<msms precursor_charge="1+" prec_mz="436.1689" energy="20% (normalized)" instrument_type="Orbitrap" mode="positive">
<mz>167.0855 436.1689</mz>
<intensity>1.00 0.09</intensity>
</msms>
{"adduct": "[M+H]+", "neutral_mass": "435.1617", "formula": "C24H25N3O3S", "fragments": "167.0855 C13H11+", "smiles": "Cc1ccc(N2CCCS2(=O)=O)cc1NC(=O)NC(c1ccccc1)c1ccccc1"}
